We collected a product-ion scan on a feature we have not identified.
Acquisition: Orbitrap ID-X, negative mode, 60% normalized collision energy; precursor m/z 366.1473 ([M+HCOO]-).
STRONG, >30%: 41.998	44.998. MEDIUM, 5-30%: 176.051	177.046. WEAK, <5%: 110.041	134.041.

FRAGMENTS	134.041 C8H5FN-; 110.041 C6H5FN-; 41.998 CNO-
FORMULA	C16H20FN3O3
RDBE	8
SMILES	O=C(NC1CC(=O)N(c2cccc(F)c2)C1)N1CCC(O)CC1
